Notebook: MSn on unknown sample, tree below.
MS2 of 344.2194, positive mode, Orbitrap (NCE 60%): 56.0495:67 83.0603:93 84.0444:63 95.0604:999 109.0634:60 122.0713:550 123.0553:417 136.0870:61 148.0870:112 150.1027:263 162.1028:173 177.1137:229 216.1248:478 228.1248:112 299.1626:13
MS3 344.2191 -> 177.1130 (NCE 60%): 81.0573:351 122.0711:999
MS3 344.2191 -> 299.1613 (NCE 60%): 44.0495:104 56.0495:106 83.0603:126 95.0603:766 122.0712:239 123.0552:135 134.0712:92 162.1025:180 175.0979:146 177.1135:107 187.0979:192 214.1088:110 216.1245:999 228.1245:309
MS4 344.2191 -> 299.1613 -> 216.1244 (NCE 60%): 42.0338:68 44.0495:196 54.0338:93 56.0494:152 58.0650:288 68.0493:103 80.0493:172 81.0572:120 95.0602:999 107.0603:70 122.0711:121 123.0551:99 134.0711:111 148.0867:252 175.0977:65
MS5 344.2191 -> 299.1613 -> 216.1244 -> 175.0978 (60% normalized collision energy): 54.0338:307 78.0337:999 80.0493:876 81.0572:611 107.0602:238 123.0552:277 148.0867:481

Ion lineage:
C17H26N7O+ -(C8H13N3O)-> C9H13N4+
C17H26N7O+ -(C2H7N)-> C15H19N6O+ -(C4H5NO)-> C11H14N5+ -(C2H3N)-> C9H11N4+
Question: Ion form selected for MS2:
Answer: [M+H]+
Question: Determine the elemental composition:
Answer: C17H25N7O
Question: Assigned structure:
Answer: c1(C(C(=O)N2CCCC(c3ccnc(N)n3)C2)N(C)C)cncn1C
